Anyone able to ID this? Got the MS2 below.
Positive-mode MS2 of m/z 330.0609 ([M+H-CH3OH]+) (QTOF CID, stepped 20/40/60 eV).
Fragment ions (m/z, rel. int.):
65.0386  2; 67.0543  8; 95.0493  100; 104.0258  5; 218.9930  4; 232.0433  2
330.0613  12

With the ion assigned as [M+H-CH3OH]+, the free molecule has mass 330.0609 + 31.0189 = 361.0798.
113 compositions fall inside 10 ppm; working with C15H17F2NO5S (+0.8 ppm; RDBE 7).
Annotated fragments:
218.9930 C8H5F2O3S+, loss of C6H9NO
104.0258 C7H4O+, loss of C7H10F2NO3S
95.0493 C6H7O+, loss of C8H7F2NO3S
67.0543 C5H7+, loss of C9H7F2NO4S
Possible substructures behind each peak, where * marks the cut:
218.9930 *C(=O)c1ccc(S(=O)(=O)C(F)F)cc1
104.0258 *C(=O)c1ccc(*)cc1
95.0493 *C(=O)C1CCCC1*
67.0543 *C1CCCC1*
The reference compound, COC(=O)C1CCCC1NC(=O)c1ccc(S(=O)(=O)C(F)F)cc1, has the formula C15H17F2NO5S.
